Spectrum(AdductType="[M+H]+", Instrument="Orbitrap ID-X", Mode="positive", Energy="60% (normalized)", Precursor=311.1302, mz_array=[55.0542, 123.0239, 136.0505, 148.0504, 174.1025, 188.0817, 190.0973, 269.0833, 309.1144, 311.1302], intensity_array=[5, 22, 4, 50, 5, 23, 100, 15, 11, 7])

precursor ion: C17H16FN4O+
formula: C17H15FN4O
groups: aniline nitrogen; benzene ring; pyridine; pyrrolidine; aryl fluoride
smiles: c1ccc(-c2nc(-c3ccnc(N4CCCC4)c3)no2)c(F)c1
name: 4-[5-(2-FLUOROPHENYL)-1,2,4-OXADIAZOL-3-YL]-2-(PYRROLIDIN-1-YL)PYRIDINE
